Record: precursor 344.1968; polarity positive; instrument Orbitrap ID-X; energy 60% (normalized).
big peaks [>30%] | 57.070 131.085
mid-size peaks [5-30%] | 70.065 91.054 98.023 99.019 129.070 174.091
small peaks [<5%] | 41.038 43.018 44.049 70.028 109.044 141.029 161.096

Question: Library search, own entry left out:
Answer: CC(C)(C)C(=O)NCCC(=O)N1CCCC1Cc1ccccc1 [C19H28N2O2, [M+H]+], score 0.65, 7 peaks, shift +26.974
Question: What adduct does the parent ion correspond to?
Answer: [M+H]+
Question: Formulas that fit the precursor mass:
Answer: C19H25N3O3 (-0.2 ppm), C12H25N9OS (-2.2 ppm), C14H28F3N3OS (-2.9 ppm); 19 CHNOPSFCl formulas within 5 ppm
Question: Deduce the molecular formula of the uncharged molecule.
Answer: C19H25N3O3
Question: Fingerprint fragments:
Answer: 91.054 = benzyl/tropylium; 70.065 = pyrrolinium (proline/pyrrolidine immonium); 57.070 = butyl cation
Question: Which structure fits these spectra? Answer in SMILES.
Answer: CC(C)(C)c1ccc(C2CCCN2C(=O)CC2NC(=O)NC2=O)cc1
